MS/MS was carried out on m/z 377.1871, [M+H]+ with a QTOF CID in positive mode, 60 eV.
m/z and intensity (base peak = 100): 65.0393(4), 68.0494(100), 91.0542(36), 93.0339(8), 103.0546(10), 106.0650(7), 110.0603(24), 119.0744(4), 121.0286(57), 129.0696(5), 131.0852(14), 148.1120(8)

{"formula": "C23H24N2O3", "smiles": "Cc1noc(C)c1COc1ccccc1C(=O)NCC1(c2ccccc2)CC1"}
